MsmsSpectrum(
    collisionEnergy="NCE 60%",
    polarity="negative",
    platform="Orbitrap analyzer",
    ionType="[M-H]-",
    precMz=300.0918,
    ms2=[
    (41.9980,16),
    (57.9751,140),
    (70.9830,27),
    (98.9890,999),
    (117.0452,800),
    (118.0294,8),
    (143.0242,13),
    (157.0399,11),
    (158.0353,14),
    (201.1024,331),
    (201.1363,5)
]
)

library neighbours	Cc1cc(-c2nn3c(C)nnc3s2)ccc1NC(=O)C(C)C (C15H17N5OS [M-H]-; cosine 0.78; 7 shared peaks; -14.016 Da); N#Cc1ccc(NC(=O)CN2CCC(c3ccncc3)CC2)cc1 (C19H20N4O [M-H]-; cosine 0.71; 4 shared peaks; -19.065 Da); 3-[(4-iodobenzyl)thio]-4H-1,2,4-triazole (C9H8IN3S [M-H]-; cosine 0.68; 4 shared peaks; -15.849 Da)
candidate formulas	C13H17ClFN3O2 (-0.9 ppm), C14H15N5OS (-2.2 ppm), C15H21Cl2NO (-3.1 ppm), C15H16N3O2P (+3.5 ppm); 16 CHNOPSFCl formulas within 5 ppm
formula	C14H15N5OS
rdbe	10
smiles	CC(C)CC(=O)Nc1cccc(-c2nn3cnnc3s2)c1
name	3-methyl-N-[3-([1,2,4]triazolo[3,4-b][1,3,4]thiadiazol-6-yl)phenyl]butanamide
